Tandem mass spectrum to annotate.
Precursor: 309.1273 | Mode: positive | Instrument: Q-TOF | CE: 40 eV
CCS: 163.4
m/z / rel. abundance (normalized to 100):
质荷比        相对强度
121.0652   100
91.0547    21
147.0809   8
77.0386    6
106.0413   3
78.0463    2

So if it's [M+H]+, the molecule itself is 309.1273 - 1.0073 = 308.1200 Da.
Mass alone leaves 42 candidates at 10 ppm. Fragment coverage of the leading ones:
C15H17F5O +0.2 ppm, 100%
C23H16O -0.3 ppm, 100%
C15H20N2O3S +1.8 ppm, 100%
C20H17FO2 -4.0 ppm, 100%
Equally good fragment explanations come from C15H20N2O3S and C23H16O. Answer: C15H20N2O3S, with +1.8 ppm error and RDBE 7.
Fragments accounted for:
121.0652 C8H9O+, loss of C7H12N2O2S
91.0547 C7H7+, loss of C8H14N2O3S; benzyl/tropylium
77.0386 C6H5+, loss of C9H16N2O3S; phenyl
Explained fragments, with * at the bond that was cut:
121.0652 *Cc1cccc(OC)c1
91.0547 *Cc1cccc(*)c1
77.0386 *c1cccc(*)c1
Our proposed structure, O=C(NC(=O)C(C)SCc1cccc(OC)c1)NC1CC1, matches the formula C15H20N2O3S.
